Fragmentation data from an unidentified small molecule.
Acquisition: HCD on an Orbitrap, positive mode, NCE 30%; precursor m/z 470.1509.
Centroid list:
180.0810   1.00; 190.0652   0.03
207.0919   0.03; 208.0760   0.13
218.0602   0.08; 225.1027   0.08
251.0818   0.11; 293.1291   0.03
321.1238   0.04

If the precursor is [M+H]+, then M = 470.1509 - 1.0073 = 469.1436 Da.
formula_candidates=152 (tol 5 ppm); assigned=C22H20F5N3O3; error=+2.4 ppm; rdbe=12
Top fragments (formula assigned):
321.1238 C19H17N2O3+, loss of C3H4F5N
251.0818 C15H11N2O2+, loss of C7H10F5NO
225.1027 C14H13N2O+, loss of C8H8F5NO2
218.0602 C15H8NO+, loss of C7H13F5N2O2
208.0760 C14H10NO+, loss of C8H11F5N2O2
207.0919 C14H11N2+, loss of C8H10F5NO3
190.0652 C14H8N+, loss of C8H13F5N2O3
180.0810 C13H10N+, loss of C9H11F5N2O3
Structural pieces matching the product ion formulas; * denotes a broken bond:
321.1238 *C(=O)C(C)(C)C(=O)NC1C(=O)Nc2ccccc2-c2ccccc21
251.0818 *C(=O)NC1C(=O)Nc2ccccc2-c2ccccc21
225.1027 *NC1C(=O)Nc2ccccc2-c2ccccc21
208.0760 *C1C(=O)Nc2ccccc2-c2ccccc21
Result: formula C22H20F5N3O3, SMILES CC(C)(C(=O)NCC(F)(F)C(F)(F)F)C(=O)NC1C(=O)Nc2ccccc2-c2ccccc21
Can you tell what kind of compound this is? Dibenzazepines
